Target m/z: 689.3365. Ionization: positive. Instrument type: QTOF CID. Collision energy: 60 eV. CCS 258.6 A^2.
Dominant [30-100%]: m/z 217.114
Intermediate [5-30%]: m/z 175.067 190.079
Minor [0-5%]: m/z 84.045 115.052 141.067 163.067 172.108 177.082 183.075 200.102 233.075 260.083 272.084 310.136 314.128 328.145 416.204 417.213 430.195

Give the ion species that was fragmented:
[2M+H]+
What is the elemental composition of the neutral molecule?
C18H21FN4O2
Which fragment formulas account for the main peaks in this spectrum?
328.145 C18H19FN3O2+, 217.114 C13H14FN2+, 175.067 C10H8FN2+
Output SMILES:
CC1(C)CN(C(=O)C2(O)CNC2)C1c1nccn1-c1cccc(F)c1
